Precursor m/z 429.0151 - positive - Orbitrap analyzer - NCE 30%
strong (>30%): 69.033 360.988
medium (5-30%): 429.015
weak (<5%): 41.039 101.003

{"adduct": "[M+H]+", "formula": "C17H12Cl2F2N4OS", "smiles": "O=C(Nc1ncc(-c2cc(C(F)F)nn2-c2c(Cl)cccc2Cl)s1)C1CC1", "name": "BMS-3"}
